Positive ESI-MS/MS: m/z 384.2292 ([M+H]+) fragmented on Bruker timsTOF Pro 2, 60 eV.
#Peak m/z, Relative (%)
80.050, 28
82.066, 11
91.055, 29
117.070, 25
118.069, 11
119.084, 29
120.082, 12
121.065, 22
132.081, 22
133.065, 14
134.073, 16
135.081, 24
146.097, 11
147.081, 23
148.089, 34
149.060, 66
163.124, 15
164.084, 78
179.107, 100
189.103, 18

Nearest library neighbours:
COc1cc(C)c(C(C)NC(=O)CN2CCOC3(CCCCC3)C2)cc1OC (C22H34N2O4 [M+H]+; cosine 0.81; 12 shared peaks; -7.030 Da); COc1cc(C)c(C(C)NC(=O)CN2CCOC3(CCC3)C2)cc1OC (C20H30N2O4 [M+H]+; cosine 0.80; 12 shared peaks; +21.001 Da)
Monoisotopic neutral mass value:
383.2209
Which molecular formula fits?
C22H29N3O3
SMILES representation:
C1CC(c2ccncc2)CCN1C(=O)NC(C)c1ccc(OC)c(OC)c1C
